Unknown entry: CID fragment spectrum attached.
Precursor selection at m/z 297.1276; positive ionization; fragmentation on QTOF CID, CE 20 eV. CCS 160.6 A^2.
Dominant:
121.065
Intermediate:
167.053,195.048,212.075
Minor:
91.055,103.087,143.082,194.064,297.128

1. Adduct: [M+H]+
2. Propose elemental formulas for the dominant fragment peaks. 212.075 C10H14NO2S+; 195.048 C10H11O2S+; 167.053 C9H11OS+; 121.065 C8H9O+
3. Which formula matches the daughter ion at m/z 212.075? C10H14NO2S+
4. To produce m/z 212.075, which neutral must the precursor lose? C4H7NO
5. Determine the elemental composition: C14H20N2O3S
6. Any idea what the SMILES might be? O=C(CSCc1cccc(OC)c1)NC(=O)NCCC
